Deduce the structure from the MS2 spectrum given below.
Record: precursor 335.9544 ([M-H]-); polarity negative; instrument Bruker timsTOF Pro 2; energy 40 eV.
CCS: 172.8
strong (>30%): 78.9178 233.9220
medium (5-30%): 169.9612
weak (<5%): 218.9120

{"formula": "C10H12BrNO5S", "smiles": "CC(O)(CNS(=O)(=O)c1cccc(Br)c1)C(=O)O"}
